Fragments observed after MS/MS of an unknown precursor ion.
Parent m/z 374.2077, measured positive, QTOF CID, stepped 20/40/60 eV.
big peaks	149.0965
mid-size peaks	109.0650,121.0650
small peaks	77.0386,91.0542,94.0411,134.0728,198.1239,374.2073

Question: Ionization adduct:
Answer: [M+H]+
Question: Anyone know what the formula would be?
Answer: C20H27N3O4
Question: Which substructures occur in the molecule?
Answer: amide; methoxy; benzene ring; morpholine
Question: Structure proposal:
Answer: COc1ccc(C(C)(C)C(=O)N2CCOC(c3noc(C(C)C)n3)C2)cc1
